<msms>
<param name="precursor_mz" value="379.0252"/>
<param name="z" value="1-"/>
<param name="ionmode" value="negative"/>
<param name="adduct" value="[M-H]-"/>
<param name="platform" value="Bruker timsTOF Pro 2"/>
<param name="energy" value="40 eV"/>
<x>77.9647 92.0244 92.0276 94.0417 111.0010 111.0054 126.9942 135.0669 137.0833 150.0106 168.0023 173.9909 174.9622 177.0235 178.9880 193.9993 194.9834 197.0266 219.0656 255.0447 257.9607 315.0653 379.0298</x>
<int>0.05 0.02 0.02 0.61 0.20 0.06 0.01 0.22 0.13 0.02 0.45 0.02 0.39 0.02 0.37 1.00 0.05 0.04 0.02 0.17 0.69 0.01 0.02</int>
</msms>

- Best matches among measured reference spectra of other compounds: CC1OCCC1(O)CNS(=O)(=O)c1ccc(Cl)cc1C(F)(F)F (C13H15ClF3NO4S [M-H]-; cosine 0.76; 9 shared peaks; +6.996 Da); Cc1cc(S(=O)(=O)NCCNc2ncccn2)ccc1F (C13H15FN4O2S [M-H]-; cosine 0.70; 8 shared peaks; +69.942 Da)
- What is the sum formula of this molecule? C13H12ClF3N4O2S
- Fragment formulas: 257.9607 C7H4ClF3NO2S-; 178.9880 C7H3ClF3-; 174.9622 C6H4ClO2S-; 137.0833 C6H9N4-; 135.0669 C6H7N4-; 77.9647 NO2S-
- Propose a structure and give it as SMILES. O=S(=O)(NCCNc1ncccn1)c1ccc(Cl)cc1C(F)(F)F
- Putative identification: 4-chloro-N-{2-[(pyrimidin-2-yl)amino]ethyl}-2-(trifluoromethyl)benzene-1-sulfonamide
